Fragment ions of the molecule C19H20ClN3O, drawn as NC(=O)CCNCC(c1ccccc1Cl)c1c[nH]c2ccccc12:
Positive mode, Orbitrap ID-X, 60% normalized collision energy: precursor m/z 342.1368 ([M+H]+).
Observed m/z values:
intense [30-100%]	218.096 [C16H12N+] 219.104 [C16H13N+]
moderate [5-30%]	42.034 [C2H4N+] 84.044 [C4H6NO+] 137.015 [C8H6Cl+] 204.081 [C15H10N+] 217.088 [C16H11N+] 254.073 [C16H13ClN+]
